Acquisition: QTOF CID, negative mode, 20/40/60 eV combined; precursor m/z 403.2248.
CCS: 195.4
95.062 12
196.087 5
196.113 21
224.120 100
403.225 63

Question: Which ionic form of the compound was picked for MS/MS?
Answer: [M-H]-
Question: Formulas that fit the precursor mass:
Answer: C15H32N8O3S (+0.7 ppm), C23H28N6O (-0.9 ppm), C22H32F4O2 (-4.4 ppm), C22H33ClN4O (-5.5 ppm); 68 CHNOPSFCl formulas within 10 ppm
Question: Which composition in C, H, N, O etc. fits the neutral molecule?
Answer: C23H28N6O
Question: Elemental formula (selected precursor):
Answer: C23H27N6O-
Question: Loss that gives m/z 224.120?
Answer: C9H13N3O
Question: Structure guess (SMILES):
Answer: Cc1cc(C)n(CCCNC(=O)CCc2c(C)nc3c4ccccc4nn3c2C)n1
